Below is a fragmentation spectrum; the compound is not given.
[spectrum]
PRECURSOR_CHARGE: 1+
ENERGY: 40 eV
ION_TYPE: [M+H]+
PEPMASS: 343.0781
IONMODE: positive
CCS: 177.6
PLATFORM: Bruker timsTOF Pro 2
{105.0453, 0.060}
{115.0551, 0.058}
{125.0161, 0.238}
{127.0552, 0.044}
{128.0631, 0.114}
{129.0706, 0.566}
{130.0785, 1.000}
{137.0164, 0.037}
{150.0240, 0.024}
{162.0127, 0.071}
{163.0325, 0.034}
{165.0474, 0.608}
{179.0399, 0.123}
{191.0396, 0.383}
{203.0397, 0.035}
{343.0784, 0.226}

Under [M+H]+, neutral M equals 343.0781 - 1.0073 = 342.0708 Da.
111 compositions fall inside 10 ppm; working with C17H15ClN4S (+0.7 ppm; RDBE 12).
Sub-formulas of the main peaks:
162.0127 C7H4N3S+, loss of C10H12ClN
130.0785 C10H10+, loss of C7H6ClN4S
129.0706 C10H9+, loss of C7H7ClN4S
128.0631 C10H8+, loss of C7H8ClN4S
125.0161 C5H5N2S+, loss of C12H11ClN2
Substructures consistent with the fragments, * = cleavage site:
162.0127 *c1nnc(-c2ccccn2)s1
Conclusion: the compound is C1CC(c2cccc(Cl)c2)N(c2nnc(-c3ccccn3)s2)C1, formula C17H15ClN4S.
